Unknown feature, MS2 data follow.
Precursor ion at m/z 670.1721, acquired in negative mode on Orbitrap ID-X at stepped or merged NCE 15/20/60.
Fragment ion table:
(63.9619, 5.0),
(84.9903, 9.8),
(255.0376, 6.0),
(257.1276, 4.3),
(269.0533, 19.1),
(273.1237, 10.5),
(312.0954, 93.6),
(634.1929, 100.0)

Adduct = [M+Cl]-
Neutral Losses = ClH (hydrogen chloride) to 634.1929
Formula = C29H32F3N5O6S
Smiles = Cc1cc(N2C(=O)NC(=O)C2(C)C)cc(C)c1CCS(=O)(=O)N1CCC2(CC1)N=C(c1ccc(OC(F)(F)F)cc1)NC2=O
